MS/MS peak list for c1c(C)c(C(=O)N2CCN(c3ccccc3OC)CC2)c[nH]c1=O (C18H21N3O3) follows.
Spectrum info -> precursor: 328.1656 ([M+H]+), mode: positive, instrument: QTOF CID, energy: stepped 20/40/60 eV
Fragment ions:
136.040 100; 193.134 57; 328.166 25; 150.092 10; 120.045 6; 108.045 5; 80.050 5; 118.066 2; 118.029 2
